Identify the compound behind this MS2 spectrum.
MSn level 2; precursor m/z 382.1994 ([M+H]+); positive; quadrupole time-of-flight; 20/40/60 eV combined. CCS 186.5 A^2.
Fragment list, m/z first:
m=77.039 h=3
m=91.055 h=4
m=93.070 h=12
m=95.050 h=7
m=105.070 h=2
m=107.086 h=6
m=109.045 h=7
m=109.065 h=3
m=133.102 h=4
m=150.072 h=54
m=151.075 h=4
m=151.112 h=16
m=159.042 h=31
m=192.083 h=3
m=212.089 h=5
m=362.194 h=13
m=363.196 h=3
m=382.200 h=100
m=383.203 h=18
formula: C21H26F3NO2
groups: amide, alcohol, benzene ring, trifluoromethyl
smiles: CN(Cc1ccccc1C(F)(F)F)C(=O)CC12CC3CC(CC(O)(C3)C1)C2
name: 2-(3-hydroxyadamantan-1-yl)-N-methyl-N-{[2-(trifluoromethyl)phenyl]methyl}acetamide
